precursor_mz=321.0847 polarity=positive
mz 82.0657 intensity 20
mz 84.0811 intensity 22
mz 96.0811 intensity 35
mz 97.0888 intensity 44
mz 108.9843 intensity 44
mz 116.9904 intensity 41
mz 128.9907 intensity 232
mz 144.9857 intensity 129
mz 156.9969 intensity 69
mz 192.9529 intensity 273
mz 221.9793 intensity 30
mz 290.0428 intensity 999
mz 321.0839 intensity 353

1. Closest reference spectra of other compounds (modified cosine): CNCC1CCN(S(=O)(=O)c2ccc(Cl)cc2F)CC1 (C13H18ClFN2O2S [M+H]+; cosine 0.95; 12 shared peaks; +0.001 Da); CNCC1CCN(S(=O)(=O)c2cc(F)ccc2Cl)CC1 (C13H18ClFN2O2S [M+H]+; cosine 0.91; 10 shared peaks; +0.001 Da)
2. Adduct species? [M+H]+
3. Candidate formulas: C10H17Cl2F3N4 (-2.5 ppm), C13H18ClFN2O2S (+4.0 ppm), C14H16F3O3P (-4.7 ppm), C15H19Cl2FO2 (+8.8 ppm), C12H17ClF4O3 (-8.8 ppm); 81 CHNOPSFCl formulas within 10 ppm
4. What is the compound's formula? C13H18ClFN2O2S
5. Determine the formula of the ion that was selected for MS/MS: C13H19ClFN2O2S+
6. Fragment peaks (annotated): 290.0428 C12H14ClFNO2S+; 192.9529 C6H3ClFO2S+; 128.9907 C6H3ClF+; 108.9843 C6H2Cl+; 97.0888 C6H11N+
7. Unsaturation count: 5
8. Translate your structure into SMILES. CNCC1CCN(S(=O)(=O)c2ccc(F)cc2Cl)CC1
9. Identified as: {[1-(2-chloro-4-fluorobenzenesulfonyl)piperidin-4-yl]methyl}(methyl)amine
10. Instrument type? Bruker timsTOF Pro 2
11. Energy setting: stepped 20/40/60 eV
12. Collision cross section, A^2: 165.8
